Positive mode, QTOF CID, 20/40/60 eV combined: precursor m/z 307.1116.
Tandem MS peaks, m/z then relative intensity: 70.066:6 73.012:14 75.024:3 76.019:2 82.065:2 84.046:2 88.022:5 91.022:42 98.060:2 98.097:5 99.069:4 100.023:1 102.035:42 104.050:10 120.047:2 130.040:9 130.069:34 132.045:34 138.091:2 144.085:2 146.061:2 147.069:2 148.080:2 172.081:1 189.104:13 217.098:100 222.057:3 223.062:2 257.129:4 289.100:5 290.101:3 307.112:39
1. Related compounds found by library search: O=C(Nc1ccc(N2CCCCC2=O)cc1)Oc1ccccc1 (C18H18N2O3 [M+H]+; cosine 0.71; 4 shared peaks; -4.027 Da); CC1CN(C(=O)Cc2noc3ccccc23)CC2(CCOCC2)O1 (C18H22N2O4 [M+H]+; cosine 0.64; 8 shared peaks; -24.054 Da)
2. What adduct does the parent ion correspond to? [M+H]+
3. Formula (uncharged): C15H18N2O3S
4. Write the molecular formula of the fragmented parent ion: C15H19N2O3S+
5. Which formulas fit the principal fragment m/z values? 217.098 C12H13N2O2+; 132.045 C8H6NO+; 130.069 C6H12NS+; 102.035 C7H4N+; 91.022 C3H7OS+
6. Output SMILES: CC1CN(C(=O)COc2ccc(C#N)cc2)CC(C)S1=O
7. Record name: 4-[2-(2,6-dimethyl-1-oxo-1lambda4-thiomorpholin-4-yl)-2-oxoethoxy]benzonitrile
